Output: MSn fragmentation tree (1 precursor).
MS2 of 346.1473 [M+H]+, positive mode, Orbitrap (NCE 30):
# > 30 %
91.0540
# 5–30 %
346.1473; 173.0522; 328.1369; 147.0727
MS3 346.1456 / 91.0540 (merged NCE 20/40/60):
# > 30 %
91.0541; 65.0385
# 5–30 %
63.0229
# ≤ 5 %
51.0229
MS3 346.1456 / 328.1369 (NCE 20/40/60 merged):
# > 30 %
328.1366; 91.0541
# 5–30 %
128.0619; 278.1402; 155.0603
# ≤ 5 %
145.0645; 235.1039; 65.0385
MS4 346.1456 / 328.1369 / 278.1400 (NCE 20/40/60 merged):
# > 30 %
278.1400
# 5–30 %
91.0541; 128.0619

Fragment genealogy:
C17H18F2N5O+, minus C10H11F2N5O gives C7H7+
C17H18F2N5O+, minus H2O gives C17H16F2N5+, minus CF2 gives C16H16N5+
{"formula": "C17H17F2N5O", "name": "N-(1-benzyl-1H-pyrazol-3-yl)-1-(difluoromethyl)-3,5-dimethyl-1H-pyrazole-4-carboxamide", "smiles": "Cc1nn(C(F)F)c(C)c1C(=O)Nc1ccn(Cc2ccccc2)n1"}
